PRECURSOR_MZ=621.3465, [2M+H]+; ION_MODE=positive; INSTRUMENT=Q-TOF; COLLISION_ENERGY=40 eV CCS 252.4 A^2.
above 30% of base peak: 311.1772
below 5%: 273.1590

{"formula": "C16H23FN2O3", "precursor_ion": "C32H47F2N4O6+", "smiles": "CC(C)Cc1cc(C(=O)N2CCCC(F)(CO)C2)cc(O)n1", "name": "4-[3-fluoro-3-(hydroxymethyl)piperidine-1-carbonyl]-6-(2-methylpropyl)pyridin-2-ol"}
